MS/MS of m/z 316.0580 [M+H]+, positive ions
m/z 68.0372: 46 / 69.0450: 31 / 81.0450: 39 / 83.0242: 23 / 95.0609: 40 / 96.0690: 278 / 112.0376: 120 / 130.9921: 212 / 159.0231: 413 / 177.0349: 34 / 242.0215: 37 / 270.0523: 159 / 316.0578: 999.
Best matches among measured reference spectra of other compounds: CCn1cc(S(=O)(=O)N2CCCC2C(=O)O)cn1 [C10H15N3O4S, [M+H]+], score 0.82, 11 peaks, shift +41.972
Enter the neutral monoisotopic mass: 315.0501
Formula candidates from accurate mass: C9H12F3N3O4S (+2.1 ppm), C14H9F4NO3 (-3.6 ppm), C19H9NO4 (-7.7 ppm), C9H18ClN3O3S2 (+9.2 ppm), C8H14FN3O7S (-9.3 ppm); 73 CHNOPSFCl formulas within 10 ppm
Deduce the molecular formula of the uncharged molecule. C9H12F3N3O4S
Precursor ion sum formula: C9H13F3N3O4S+
MS2 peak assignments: 270.0523 C8H11F3N3O2S+; 112.0376 C3H5F3N+; 96.0690 C5H8N2+; 95.0609 C5H7N2+; 68.0372 C3H4N2+
Translate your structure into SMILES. CCn1cc(S(=O)(=O)NC(CC(F)(F)F)C(=O)O)cn1
Proper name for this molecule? 2-(1-ethyl-1H-pyrazole-4-sulfonamido)-4,4,4-trifluorobutanoic acid
Instrument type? Bruker timsTOF Pro 2
Energy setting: 20/40/60 eV combined
CCS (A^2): 165.0
